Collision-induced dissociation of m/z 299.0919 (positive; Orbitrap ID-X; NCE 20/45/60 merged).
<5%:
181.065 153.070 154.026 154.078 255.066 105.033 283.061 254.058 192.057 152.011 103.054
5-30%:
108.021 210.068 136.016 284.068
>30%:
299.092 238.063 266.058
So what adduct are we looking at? [M+H]+. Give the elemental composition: C17H14O5. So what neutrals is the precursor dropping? CH3 (a methyl radical) to 284.068. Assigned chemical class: O-methylated flavonoids. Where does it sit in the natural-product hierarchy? Shikimates and Phenylpropanoids > Flavonoids > Flavones. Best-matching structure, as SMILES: COc1cc2oc(-c3ccccc3)cc(=O)c2c(O)c1OC. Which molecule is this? Mosloflavone. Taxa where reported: Muntingia calabura, Mosla soochowensis, Mosla soochouensis, Mosla scabra and 2 more.
